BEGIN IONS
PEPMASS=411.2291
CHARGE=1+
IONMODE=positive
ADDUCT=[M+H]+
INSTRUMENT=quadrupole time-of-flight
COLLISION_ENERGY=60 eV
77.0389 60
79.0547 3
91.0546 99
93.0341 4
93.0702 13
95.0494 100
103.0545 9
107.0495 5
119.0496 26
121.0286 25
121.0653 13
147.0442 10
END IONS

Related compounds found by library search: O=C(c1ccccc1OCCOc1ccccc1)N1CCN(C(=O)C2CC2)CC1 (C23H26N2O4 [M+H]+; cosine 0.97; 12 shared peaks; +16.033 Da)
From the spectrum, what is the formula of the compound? C24H30N2O4
Fingerprint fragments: 77.0389 = phenyl
What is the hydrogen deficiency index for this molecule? 11
Please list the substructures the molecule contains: amide; tertiary amine; benzene ring; piperazine
SMILES: O=C(c1ccccc1OCCOc1ccccc1)N1CCN(CC2CCCO2)CC1
Name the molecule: 1-[(oxolan-2-yl)methyl]-4-[2-(2-phenoxyethoxy)benzoyl]piperazine
